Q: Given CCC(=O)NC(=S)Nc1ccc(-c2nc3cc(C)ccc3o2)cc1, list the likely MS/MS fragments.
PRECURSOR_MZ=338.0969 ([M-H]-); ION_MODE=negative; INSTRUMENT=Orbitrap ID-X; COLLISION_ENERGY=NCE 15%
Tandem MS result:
223.0868;1.000 [C14H11N2O-]  72.0448;0.964 [C3H6NO-]  279.1129;0.949  338.0960;0.791 [C18H16N3O2S-]  248.0820;0.614  57.9751;0.524 [CNS-]  282.0696;0.092 [C15H12N3OS-]
